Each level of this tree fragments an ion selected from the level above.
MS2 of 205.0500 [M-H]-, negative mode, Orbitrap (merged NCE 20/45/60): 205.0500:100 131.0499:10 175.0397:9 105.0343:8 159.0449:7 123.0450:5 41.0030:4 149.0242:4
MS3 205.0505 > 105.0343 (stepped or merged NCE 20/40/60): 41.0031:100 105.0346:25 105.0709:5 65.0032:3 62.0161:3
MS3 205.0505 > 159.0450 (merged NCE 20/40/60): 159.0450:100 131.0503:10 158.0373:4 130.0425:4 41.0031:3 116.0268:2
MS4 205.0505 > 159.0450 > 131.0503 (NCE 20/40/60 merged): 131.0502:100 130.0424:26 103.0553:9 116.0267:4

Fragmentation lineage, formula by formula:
C11H9O4- -(CH2O2)-> C10H7O2- -(CO)-> C9H7O-
Formula: C11H10O4
Smiles: c12cc(CO)oc(=O)c1cc(O)cc2C
Name: 7-Hydroxy-3-(hydroxymethyl)-5-methylisochromen-1-one
